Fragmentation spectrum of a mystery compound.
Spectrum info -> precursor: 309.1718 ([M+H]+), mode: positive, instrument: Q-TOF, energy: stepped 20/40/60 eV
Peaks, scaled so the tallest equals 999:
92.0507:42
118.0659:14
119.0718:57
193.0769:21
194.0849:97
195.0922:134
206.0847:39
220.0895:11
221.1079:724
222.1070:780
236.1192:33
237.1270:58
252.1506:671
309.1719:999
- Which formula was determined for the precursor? C18H21N4O+
- How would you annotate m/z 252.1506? C16H18N3+
- Which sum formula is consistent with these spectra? C18H20N4O
- Ring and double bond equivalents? 11
- Top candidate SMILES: CNC(=O)N(C)C(C)c1ccc(-n2cnc3ccccc32)cc1
